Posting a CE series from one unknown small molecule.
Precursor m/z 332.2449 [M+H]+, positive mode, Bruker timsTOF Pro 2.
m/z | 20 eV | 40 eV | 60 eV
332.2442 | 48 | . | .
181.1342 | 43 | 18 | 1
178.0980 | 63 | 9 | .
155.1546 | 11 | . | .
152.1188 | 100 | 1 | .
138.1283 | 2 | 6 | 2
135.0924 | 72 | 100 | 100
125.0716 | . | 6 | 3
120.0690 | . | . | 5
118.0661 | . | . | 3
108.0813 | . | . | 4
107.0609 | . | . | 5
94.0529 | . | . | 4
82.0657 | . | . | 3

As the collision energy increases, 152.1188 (C8H14N3+) gives way to 135.0924 (C8H11N2+) as the dominant ion.
{"fragments": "181.1342 C10H17N2O+, 178.0980 C9H12N3O+, 155.1546 C9H19N2+, 152.1188 C8H14N3+, 135.0924 C8H11N2+", "formula": "C18H29N5O", "smiles": "C=C(C)CN1CCC(NC(=O)NCc2cn3c(n2)CCCC3)CC1", "name": "3-({5H,6H,7H,8H-imidazo[1,2-a]pyridin-2-yl}methyl)-1-[1-(2-methylprop-2-en-1-yl)piperidin-4-yl]urea"}
